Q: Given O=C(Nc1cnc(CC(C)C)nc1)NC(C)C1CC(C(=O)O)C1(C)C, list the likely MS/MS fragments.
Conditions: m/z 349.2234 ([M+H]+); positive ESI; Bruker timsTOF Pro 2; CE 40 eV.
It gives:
109.0641=6 [C7H9O+]; 110.0716=3 [C5H8N3+]; 136.0511=11 [C6H6N3O+]; 152.1190=36 [C8H14N3+]; 162.0667=3 [C8H8N3O+]; 178.0985=100 [C9H12N3O+]
Collision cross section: 193.3
